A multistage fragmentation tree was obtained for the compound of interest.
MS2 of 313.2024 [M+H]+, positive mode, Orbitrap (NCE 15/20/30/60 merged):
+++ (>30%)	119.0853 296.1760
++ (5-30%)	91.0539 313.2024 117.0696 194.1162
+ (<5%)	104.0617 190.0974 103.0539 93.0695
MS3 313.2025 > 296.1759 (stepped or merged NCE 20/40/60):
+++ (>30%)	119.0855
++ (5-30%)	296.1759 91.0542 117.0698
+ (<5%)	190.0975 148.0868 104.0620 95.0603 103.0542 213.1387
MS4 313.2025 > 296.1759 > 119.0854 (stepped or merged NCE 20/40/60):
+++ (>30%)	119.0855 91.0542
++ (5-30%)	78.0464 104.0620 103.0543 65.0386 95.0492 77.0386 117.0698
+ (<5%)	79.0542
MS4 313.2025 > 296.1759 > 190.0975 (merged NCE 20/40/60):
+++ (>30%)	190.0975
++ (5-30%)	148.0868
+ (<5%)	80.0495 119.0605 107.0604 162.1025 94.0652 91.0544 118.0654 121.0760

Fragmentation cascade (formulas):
C18H25N4O+ -(H3N)-> C18H22N3O+ -(C9H11N3O)-> C9H11+
C18H25N4O+ -(H3N)-> C18H22N3O+ -(C8H10)-> C10H12N3O+
Best-fit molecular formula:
C18H24N4O
Molecular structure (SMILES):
CCc1cccc(CNC2CCC(=O)NC2c2cnn(C)c2)c1
